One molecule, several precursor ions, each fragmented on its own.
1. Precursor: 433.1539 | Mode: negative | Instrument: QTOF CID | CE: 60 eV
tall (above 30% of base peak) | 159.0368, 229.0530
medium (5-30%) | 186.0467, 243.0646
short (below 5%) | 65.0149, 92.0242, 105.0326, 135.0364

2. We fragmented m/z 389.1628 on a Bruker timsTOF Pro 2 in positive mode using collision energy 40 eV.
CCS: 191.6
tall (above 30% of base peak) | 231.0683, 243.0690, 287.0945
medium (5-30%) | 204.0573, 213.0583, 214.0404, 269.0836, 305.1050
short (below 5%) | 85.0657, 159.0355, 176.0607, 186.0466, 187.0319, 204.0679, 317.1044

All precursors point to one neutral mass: 388.1557 from 433.1539 as [M+HCOO]-, 388.1555 from 389.1628 as [M+H]+.
{"formula": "C19H21FN4O4", "fragments": "from the [M+H]+ precursor, 287.0945 C14H12FN4O2+, 269.0836 C14H10FN4O+, 243.0690 C12H8FN4O+, 231.0683 C11H8FN4O+, 213.0583 C11H6FN4+", "smiles": "O=c1c2cnn(-c3ccc(F)cc3)c2ncn1CC(O)COC1CCOCC1"}
